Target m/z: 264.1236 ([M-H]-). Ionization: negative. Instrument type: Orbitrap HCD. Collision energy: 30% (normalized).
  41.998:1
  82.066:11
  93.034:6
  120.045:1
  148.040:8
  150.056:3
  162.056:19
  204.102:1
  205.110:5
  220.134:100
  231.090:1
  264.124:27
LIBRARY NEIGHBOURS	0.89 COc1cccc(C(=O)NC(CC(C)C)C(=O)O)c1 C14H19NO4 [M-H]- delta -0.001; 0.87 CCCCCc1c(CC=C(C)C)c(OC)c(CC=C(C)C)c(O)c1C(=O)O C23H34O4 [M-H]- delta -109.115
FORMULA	C14H19NO4
FRAGMENTS	220.134 C13H18NO2-; 205.110 C12H15NO2-; 162.056 C9H8NO2-; 148.040 C8H6NO2-; 93.034 C6H5O-; 82.066 C5H8N-
SMILES	COc1ccc(C(=O)NC(CC(C)C)C(=O)O)cc1
